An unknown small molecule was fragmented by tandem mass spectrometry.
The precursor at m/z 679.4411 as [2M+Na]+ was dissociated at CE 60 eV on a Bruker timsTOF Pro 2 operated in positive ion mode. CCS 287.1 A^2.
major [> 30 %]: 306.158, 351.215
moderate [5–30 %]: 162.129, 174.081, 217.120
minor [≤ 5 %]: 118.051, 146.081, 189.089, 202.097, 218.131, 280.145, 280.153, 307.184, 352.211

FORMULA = C19H28N4O
SMILES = CC(C)c1cc(C(=O)NC(C)C(c2ccccc2)N(C)C)nn1C
NAME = N-[1-(dimethylamino)-1-phenylpropan-2-yl]-1-methyl-5-(propan-2-yl)-1H-pyrazole-3-carboxamide
